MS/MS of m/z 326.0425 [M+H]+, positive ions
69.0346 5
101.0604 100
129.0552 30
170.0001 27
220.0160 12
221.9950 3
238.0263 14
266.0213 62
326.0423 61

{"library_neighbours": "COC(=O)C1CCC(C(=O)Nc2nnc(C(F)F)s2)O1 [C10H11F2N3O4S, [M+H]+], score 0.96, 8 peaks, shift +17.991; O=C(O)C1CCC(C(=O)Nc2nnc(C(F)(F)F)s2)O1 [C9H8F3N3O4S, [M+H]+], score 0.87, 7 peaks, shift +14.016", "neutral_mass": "325.0344", "candidate_formulas": "C10H10F3N3O4S (+2.5 ppm), C8H13ClN5O5P (+2.9 ppm), C15H7F4NO3 (-3.0 ppm), C10H5F2N7O4 (-5.8 ppm); 92 CHNOPSFCl formulas within 10 ppm", "formula": "C10H10F3N3O4S", "groups": "ester; amide; methoxy; trifluoromethyl", "smiles": "COC(=O)C1CCC(C(=O)Nc2nnc(C(F)(F)F)s2)O1", "instrument": "Bruker timsTOF Pro 2", "collision_energy": "20 eV", "ccs": "161.7"}
